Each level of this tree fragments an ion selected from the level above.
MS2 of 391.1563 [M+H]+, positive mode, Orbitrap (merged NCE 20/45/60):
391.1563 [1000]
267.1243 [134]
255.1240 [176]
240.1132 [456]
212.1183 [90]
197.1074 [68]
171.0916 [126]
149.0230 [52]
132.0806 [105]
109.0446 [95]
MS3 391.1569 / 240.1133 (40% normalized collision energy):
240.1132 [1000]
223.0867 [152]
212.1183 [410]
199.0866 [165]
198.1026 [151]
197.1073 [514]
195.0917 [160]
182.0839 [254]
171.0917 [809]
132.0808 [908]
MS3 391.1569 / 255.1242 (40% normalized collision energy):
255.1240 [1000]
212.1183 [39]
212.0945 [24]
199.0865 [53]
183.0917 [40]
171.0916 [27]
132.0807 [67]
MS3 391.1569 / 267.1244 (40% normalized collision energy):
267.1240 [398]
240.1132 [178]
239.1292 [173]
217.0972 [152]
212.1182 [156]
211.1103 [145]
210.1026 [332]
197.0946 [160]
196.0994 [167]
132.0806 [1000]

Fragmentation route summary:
C22H20FN4O2+, minus C8H5FO gives C14H15N4O+
C22H20FN4O2+, minus C7H5FO gives C15H15N4O+
Top-ranked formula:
C22H19FN4O2
Any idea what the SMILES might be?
Cc1ccc(-n2nc3c(=O)n(CC(=O)c4ccc(F)cc4)nc(C)c3c2C)cc1
